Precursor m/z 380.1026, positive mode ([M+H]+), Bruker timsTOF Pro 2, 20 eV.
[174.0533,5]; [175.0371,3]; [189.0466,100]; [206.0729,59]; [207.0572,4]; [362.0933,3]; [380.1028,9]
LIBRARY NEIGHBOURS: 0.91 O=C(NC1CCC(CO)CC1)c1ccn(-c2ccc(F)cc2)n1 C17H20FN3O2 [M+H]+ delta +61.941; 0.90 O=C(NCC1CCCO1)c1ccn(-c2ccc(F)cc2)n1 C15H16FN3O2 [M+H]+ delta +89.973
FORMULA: C18H13F4N3O2
NEUTRAL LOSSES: H2O (water) to 362.0933
RDBE: 12
SMILES: O=C(NC(CO)c1cc(F)c(F)c(F)c1)c1ccn(-c2ccccc2F)n1
NAME: 1-(2-fluorophenyl)-N-[2-hydroxy-1-(3,4,5-trifluorophenyl)ethyl]-1H-pyrazole-3-carboxamide
